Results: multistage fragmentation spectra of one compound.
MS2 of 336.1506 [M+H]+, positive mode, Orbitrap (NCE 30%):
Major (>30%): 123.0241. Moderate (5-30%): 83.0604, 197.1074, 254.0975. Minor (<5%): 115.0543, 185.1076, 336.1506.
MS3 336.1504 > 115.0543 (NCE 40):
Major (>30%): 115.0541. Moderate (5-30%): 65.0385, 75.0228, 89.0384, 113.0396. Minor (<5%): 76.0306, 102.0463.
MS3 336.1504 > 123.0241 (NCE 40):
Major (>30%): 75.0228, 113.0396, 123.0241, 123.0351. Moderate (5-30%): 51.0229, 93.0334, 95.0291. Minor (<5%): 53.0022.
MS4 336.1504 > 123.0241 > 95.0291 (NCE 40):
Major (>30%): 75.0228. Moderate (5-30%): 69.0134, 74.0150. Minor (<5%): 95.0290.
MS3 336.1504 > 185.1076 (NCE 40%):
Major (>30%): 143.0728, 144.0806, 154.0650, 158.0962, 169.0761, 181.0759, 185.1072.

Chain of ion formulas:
C20H19FN3O+ -(C11H12FN3O)-> C9H7+
C20H19FN3O+ -(C13H15N3)-> C7H4FO+ -(CO)-> C6H4F+
C20H19FN3O+ -(C8H6FNO)-> C12H13N2+
Neutral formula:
C20H18FN3O
Structure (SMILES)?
Cn1cc(C2CN(C(=O)c3ccccc3F)Cc3ccccc32)cn1
